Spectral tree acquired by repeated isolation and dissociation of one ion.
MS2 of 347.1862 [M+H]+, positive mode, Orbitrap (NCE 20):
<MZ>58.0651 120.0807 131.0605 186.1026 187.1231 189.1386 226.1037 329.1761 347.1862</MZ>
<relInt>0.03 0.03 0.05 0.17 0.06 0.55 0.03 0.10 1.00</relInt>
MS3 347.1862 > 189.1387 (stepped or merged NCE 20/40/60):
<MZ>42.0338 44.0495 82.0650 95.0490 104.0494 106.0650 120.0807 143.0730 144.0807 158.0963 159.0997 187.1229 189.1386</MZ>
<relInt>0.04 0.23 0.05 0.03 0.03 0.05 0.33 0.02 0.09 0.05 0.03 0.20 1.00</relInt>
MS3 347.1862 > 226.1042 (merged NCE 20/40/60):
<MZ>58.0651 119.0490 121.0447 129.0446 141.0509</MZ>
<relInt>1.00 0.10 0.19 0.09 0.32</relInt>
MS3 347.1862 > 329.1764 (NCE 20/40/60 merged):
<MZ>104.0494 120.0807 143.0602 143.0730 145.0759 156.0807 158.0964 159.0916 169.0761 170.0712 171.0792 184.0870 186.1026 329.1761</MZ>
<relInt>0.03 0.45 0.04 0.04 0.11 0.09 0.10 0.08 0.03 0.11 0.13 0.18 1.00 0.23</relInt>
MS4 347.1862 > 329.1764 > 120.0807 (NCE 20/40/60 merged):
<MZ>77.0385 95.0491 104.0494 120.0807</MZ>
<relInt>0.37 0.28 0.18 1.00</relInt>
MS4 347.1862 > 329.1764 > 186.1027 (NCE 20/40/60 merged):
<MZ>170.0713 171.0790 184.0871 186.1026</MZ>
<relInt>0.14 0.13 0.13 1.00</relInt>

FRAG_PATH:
C21H23N4O+ -(C9H6N2O)-> C12H17N2+
C21H23N4O+ -(H2O)-> C21H21N4+ -(C13H11N3)-> C8H10N+
C21H23N4O+ -(H2O)-> C21H21N4+ -(C10H9N)-> C11H12N3+
Identify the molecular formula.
C21H22N4O
Q: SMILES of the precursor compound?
c1(CC(=O)N2CC3CN(c4ccccc4)CC3C2)ccc2[nH]ncc2c1
